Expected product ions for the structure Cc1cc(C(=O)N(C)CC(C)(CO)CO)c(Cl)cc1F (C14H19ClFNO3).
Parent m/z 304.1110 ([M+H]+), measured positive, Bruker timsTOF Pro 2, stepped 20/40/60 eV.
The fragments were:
strong (>30%): 286.101 [C14H18ClFNO2+] 171.002 [C8H5ClFO+] 143.007 [C7H5ClF+]
medium (5-30%): 107.030 [C7H4F+]
